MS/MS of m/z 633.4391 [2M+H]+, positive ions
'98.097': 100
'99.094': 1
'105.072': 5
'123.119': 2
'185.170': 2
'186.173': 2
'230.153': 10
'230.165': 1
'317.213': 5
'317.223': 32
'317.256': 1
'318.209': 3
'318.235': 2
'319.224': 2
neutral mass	316.2151
formula	C19H28N2O2
name	2-(2-methylphenyl)-1-{4-[(morpholin-4-yl)methyl]piperidin-1-yl}ethan-1-one
smiles	Cc1ccccc1CC(=O)N1CCC(CN2CCOCC2)CC1
instrument	Bruker timsTOF Pro 2
collision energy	60 eV
ccs	253.6
